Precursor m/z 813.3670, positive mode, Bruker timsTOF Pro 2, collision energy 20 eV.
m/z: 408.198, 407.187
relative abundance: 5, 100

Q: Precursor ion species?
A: [2M+H]+
Q: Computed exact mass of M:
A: 406.1805
Q: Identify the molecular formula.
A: C23H23FN4O2
